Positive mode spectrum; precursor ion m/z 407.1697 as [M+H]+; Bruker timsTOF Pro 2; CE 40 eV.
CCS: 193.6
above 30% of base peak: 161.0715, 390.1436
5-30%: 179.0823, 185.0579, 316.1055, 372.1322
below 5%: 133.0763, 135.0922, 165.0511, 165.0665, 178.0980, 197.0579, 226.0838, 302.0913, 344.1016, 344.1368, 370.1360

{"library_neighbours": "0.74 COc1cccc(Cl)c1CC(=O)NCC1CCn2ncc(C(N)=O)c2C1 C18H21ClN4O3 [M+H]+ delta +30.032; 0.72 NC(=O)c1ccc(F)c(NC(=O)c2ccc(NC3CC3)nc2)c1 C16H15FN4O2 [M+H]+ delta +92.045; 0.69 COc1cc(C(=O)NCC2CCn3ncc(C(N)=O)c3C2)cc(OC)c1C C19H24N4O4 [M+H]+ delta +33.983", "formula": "C20H21F3N4O2", "smiles": "NC(=O)c1cnn2c1CC(CNC(=O)C1(c3cccc(C(F)(F)F)c3)CC1)CC2"}
